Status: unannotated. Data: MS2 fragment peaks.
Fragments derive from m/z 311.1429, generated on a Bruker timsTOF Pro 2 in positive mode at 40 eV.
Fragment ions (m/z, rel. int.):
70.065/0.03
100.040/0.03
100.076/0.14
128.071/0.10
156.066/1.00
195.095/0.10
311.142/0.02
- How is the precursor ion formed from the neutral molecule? [M+H]+
- Mass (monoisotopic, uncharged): 310.1351
- Which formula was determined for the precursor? C15H23N2O3S+
- Can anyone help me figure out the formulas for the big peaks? 195.095 C10H15N2S+, 156.066 C7H10NO3+, 128.071 C6H10NO2+, 100.076 C5H10NO+, 100.040 C4H6NO2+
- Assignment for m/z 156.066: C7H10NO3+
- Which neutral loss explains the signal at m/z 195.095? C5H8O3
- Which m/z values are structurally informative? 100.076 = methylene-morpholinium
- Candidate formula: C15H22N2O3S
- double_bond_equivalents: 6
- What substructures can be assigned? lactone, tertiary amine, morpholine, thiazole
- Give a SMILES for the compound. CC(C)(C)c1csc(C2CN(C3CCOC3=O)CCO2)n1
- Name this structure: 3-[2-(4-tert-butyl-1,3-thiazol-2-yl)morpholin-4-yl]oxolan-2-one
